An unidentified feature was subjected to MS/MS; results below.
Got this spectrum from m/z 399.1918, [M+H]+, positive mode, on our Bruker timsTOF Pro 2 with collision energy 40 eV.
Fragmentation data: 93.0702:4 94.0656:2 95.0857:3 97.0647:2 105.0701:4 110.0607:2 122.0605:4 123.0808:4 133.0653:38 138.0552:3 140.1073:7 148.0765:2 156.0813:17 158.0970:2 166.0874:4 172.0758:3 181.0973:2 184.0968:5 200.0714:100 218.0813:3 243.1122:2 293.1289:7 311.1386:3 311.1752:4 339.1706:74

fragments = 339.1706 C20H23N2O3+; 200.0714 C12H10NO2+; 156.0813 C11H10N+; 140.1073 C8H14NO+; 133.0653 C9H9O+
formula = C22H26N2O5
rdbe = 11
smiles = CCc1ccc(-c2cc(C(=O)N3CC4(CCOCC4)CC3CC(=O)O)no2)cc1
